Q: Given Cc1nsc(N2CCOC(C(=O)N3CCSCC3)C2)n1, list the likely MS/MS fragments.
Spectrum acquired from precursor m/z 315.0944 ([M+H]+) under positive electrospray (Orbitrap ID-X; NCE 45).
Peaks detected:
strong (>30%): 184.053
medium (5-30%): 84.044 101.016 104.052 116.016 130.032 143.027 315.094
